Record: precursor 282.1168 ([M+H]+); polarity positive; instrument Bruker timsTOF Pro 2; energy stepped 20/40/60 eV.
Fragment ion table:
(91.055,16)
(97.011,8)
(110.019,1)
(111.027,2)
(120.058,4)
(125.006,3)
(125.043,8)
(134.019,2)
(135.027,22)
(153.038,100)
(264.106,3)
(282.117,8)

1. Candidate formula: C14H19NO3S
2. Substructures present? carboxylic acid, amide, piperidine, thiophene
3. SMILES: CC(C)c1ccsc1C(=O)N1CCCC(C(=O)O)C1
